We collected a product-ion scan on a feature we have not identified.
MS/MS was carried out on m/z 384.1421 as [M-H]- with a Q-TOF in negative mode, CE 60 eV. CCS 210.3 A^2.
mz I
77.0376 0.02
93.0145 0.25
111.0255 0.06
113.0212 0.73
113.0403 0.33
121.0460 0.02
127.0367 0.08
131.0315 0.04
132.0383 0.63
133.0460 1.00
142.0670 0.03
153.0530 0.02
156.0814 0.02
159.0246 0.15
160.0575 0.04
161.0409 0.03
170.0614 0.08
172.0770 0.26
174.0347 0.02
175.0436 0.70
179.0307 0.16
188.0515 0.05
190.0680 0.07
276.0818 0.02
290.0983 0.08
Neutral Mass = 385.1489
Fragments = 290.0983 C19H13FNO-; 175.0436 C10H6FNO-; 172.0770 C11H10NO-; 159.0246 C10H4FO-; 133.0460 C9H6F-; 132.0383 C9H5F-; 113.0212 C6H3F2-; 93.0145 C6H2F-
Formula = C22H21F2NO3
Rdbe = 12
Smiles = O=C(C1CC1c1cccc(F)c1F)N1CCC(C(=O)O)(c2ccccc2)CC1
